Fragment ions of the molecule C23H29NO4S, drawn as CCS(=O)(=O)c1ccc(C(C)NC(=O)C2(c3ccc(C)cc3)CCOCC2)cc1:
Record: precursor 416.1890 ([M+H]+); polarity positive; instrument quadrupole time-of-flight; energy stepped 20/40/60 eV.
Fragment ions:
mass: 83.050,91.055,103.055,105.070,115.055,117.070,119.086,121.065,130.078,131.086,142.078,145.102,147.081,147.117,157.102,175.112,197.064,214.090,220.134,416.190
I(rel): 0.03,0.06,0.03,0.32,0.03,0.23,0.20,0.13,0.03,0.19,0.07,0.23,0.06,0.02,0.14,1.00,0.05,0.05,0.04,0.17
annotation: C5H7O+,C7H7+,C8H7+,C8H9+,C9H7+,C9H9+,C9H11+,-,C10H10+,C10H11+,C11H10+,C11H13+,C10H11O+,C11H15+,C12H13+,C12H15O+,C10H13O2S+,C10H16NO2S+,C13H18NO2+,C23H30NO4S+
